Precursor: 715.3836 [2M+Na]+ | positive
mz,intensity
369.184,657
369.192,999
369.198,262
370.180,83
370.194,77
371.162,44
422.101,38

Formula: C16H25F3N4O
Instrument: Bruker timsTOF Pro 2
Collision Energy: 40 eV
Ccs: 257.9
